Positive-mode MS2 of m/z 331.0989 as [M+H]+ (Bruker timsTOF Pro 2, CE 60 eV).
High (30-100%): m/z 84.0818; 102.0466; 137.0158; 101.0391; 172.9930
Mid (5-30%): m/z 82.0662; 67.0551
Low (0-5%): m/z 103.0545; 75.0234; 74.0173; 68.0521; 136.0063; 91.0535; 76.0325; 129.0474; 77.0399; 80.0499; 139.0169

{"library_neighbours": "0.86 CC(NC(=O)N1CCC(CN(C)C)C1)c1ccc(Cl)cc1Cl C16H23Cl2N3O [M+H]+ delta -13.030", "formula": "C15H20Cl2N2O2", "precursor_ion": "C15H21Cl2N2O2+", "smiles": "CC(NC(=O)COC1CCNCC1)c1ccc(Cl)cc1Cl"}
